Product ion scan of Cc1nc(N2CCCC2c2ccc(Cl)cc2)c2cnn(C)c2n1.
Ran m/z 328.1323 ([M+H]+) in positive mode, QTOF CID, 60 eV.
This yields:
188.094[0.169]
176.094[0.084]
175.099[0.049]
165.048[0.027] C10H10Cl+
150.023[0.025] C9H7Cl+
149.083[0.040]
147.068[0.398]
137.016[0.046] C8H6Cl+
130.079[0.675] C10H10+
129.071[1.000] C10H9+
128.063[0.566] C10H8+
127.055[0.192] C10H7+
125.016[0.728] C7H6Cl+
120.057[0.035]
115.055[0.516] C9H7+
106.041[0.024]
102.047[0.034] C8H6+
99.000[0.029]
89.039[0.052] C7H5+
80.038[0.064]
